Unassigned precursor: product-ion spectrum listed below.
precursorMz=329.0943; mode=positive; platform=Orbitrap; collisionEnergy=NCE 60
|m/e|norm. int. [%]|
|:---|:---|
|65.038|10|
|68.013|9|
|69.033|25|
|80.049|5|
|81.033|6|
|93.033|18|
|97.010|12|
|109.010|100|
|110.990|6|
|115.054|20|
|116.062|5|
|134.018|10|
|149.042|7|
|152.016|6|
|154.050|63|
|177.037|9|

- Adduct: [M+H]+
- Chemical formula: C17H16N2O3S
- Please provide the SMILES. O=C(NCC(c1ccco1)c1cccs1)c1cc(C2CC2)on1
